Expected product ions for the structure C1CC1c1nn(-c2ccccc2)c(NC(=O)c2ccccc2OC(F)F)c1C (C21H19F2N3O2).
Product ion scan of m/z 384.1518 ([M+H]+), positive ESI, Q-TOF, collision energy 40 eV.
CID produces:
W (below 5%): 197.1080 289.1352 300.1156
M (5-30%): 95.0302 121.0294 [C7H5O2+] 215.1193 224.1191 244.1250 249.1023 274.1011 275.1086 316.1445 [C20H18N3O+] 364.1457 [C21H19FN3O2+] 384.1528 [C21H20F2N3O2+]
S (above 30% of base peak): 123.0251 171.0262 [C8H5F2O2+]
